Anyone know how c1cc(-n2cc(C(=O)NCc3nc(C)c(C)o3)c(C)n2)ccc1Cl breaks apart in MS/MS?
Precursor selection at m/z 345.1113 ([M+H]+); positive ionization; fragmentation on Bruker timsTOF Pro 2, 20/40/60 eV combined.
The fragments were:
<pre>
	[219.0326,100]
	[150.0110,12]
	[345.1121,6]
	[110.0603,5]
	[123.0000,5]
	[111.0000,4]
	[128.0605,4]
</pre>
